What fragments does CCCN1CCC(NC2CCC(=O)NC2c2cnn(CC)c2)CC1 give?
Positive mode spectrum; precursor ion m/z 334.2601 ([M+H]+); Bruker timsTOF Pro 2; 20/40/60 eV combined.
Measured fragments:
126.1286 : 100; 334.2607 : 62; 124.1129 : 49; 98.0971 : 15; 317.2335 : 11; 84.0812 : 10; 82.0654 : 4; 72.0809 : 2; 249.1724 : 2
Collision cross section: 181.4
